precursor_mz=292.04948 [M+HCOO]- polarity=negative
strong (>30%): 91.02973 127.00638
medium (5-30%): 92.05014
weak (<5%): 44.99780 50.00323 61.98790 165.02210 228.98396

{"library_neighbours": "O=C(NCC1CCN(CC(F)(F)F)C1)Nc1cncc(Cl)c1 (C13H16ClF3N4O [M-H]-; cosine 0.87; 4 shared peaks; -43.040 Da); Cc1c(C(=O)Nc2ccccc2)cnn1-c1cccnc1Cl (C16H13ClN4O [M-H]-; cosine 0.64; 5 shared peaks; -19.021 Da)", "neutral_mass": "247.0512", "formula": "C12H10ClN3O", "groups": "urea, benzene ring, pyridine, aryl chloride", "name": "Forchlorfenuron", "smiles": "N(C(=O)Nc1ccccc1)c1ccnc(Cl)c1", "instrument": "Orbitrap ID-X", "collision_energy": "NCE 60%"}
